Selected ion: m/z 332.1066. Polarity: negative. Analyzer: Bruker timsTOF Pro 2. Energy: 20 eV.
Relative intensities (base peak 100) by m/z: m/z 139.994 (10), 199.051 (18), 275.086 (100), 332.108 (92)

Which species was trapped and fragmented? [M-H]-. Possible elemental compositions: C18H20ClNO3 (+2.1 ppm), C16H19N3O3S (-2.5 ppm), C13H21Cl2N5O (+4.7 ppm); 67 CHNOPSFCl formulas within 10 ppm. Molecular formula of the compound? C16H19N3O3S. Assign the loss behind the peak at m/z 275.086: C2H3NO. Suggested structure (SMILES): CNC(=O)c1ccc(S(=O)(=O)N2CCn3cccc3C2C)cc1.
